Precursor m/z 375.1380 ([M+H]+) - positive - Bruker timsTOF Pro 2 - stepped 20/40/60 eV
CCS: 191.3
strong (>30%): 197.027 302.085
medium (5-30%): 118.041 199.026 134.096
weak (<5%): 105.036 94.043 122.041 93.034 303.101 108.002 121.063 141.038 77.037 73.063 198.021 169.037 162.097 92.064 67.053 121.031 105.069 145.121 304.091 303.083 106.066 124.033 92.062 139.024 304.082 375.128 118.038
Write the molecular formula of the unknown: C19H22N2O4S
Formula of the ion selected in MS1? C19H23N2O4S+
Annotation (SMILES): Cc1ccc(C(=O)NC(C(=O)N(C)C)c2ccccc2)cc1S(C)(=O)=O
Compound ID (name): 2-[(3-methanesulfonyl-4-methylphenyl)formamido]-N,N-dimethyl-2-phenylacetamide
